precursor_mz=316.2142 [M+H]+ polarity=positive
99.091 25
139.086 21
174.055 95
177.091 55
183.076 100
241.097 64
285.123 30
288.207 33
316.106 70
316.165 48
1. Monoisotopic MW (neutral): 315.2059
2. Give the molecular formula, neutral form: C17H25N5O
3. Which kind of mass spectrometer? Orbitrap ID-X
4. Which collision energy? 20% (normalized)
